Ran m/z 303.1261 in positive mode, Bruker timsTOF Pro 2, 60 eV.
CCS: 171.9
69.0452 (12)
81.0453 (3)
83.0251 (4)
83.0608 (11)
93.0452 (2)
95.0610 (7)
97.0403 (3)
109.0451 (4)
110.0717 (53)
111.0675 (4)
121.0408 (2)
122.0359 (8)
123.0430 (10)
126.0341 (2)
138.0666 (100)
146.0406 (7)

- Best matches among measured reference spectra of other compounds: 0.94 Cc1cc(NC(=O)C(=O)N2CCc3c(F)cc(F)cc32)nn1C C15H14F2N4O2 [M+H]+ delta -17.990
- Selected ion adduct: [M+H]+
- Possible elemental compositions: C13H20FN2O3P (-2.4 ppm), C14H20ClFN2O2 (-3.0 ppm), C15H15FN4O2 (+3.0 ppm), C10H22O10 (-8.2 ppm); 43 CHNOPSFCl formulas within 10 ppm
- Best-fit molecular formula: C15H15FN4O2
- Any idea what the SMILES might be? Cc1cc(NC(=O)C(=O)N2CCc3cccc(F)c32)nn1C
